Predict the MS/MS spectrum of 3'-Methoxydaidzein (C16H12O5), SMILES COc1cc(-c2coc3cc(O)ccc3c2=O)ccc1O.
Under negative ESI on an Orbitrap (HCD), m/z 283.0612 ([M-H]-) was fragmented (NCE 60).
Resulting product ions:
mz,intensity,formula
91.0184,158,C6H3O-
132.0212,35,C8H4O2-
135.0082,235,
148.0160,356,
153.0187,158,
156.0574,68,
160.0160,43,C9H4O3-
183.0444,103,
184.0522,316,
195.0444,181,
196.0522,98,
211.0393,999,
212.0472,128,
223.0394,118,C14H7O3-
224.0472,114,C14H8O3-
239.0344,564,C14H7O4-
240.0421,217,C14H8O4-
251.0342,41,C15H7O4-
267.0293,227,C15H7O5-
268.0370,639,C15H8O5-
